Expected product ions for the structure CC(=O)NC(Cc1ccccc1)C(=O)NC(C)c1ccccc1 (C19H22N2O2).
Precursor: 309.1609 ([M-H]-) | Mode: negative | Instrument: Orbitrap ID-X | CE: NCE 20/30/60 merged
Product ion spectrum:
41.9980 9 CNO-
58.0292 19 C2H4NO-
118.0657 9 C8H8N-
131.0497 9 C9H7O-
146.0606 3 C9H8NO-
147.0811 2 C10H11O-
175.0871 2 C10H11N2O-
250.1232 100 C17H16NO-
267.1499 4 C17H19N2O-
309.1604 16 C19H21N2O2-
